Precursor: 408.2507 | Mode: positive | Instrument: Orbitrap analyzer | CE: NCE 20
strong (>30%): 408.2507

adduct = [M+H]+
neutral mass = 407.2434
formula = C22H29N7O
precursor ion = C22H30N7O+
rdbe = 12
